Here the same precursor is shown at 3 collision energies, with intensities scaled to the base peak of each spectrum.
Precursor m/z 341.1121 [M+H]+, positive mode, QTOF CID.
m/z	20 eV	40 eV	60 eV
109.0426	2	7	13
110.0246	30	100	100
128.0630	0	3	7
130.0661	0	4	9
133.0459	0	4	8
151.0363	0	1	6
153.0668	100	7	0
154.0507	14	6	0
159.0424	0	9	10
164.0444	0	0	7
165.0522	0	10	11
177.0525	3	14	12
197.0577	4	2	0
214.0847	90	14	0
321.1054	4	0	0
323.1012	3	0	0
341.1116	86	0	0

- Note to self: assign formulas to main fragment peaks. 214.0847 C11H11F3N+; 177.0525 C8H8F3O+; 154.0507 C7H8NO3+
- Which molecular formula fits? C16H15F3N2O3
- Deduced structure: Cc1ocnc1C(=O)N1CCOC(c2ccc(C(F)(F)F)cc2)C1
